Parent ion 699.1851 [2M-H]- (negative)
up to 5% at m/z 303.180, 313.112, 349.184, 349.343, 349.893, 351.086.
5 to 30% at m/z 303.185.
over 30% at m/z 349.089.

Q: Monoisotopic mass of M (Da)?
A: 350.0968
Q: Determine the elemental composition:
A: C16H19ClN4OS
Q: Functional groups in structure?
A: amide, tertiary amine, pyrrolidine, thiophene, pyrazole, aryl chloride
Q: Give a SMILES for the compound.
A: CC1CC(NC(=O)c2c[nH]nc2-c2ccc(Cl)s2)CN1C1CC1
Q: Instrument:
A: Bruker timsTOF Pro 2
Q: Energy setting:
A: 40 eV
Q: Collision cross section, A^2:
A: 262.5
